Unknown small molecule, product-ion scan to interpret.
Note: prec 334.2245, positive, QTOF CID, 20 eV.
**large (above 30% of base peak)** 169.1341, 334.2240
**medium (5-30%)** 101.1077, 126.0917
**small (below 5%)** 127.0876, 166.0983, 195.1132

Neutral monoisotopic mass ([M+H]+): 334.2245 - 1.0073 = 333.2172 Da
13 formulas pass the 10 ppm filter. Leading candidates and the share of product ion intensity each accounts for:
C14H28FN5O3 -1.2 ppm, 97%
C17H27N5O2 +2.2 ppm, 100%
C15H32N3O3P -2.7 ppm, 94%
C12H28ClN9 +4.8 ppm, 96%
C15H26F3N5 +9.6 ppm, 94%
Equal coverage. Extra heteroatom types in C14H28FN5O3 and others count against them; C17H27N5O2 stands (+2.2 ppm, RDBE 7).
Which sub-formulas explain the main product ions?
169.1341 C9H17N2O+, loss of C8H11N3O
166.0983 C8H12N3O+, loss of C9H16N2O
127.0876 C6H11N2O+, loss of C11H17N3O
126.0917 C7H12NO+, loss of C10H16N4O
101.1077 C5H13N2+, loss of C12H15N3O2
Product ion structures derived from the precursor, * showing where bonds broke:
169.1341 *N1CCCN(C(=O)C2CC2)CC1
166.0983 *C(=O)NCCCc1cnn(C)c1
101.1077 *N1CCCN(*)CC1
Solution: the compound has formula C17H27N5O2 and SMILES Cn1cc(CCCNC(=O)N2CCCN(C(=O)C3CC3)CC2)cn1.
